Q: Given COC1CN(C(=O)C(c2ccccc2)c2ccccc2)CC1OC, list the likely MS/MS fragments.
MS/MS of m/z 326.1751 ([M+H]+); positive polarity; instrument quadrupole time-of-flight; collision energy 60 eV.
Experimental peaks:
# M/Z	Intensity
128.063	0.05
141.070	0.05
151.055	0.08
152.062	1.00
165.070	1.00
167.086	0.43
CCS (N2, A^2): 177.0
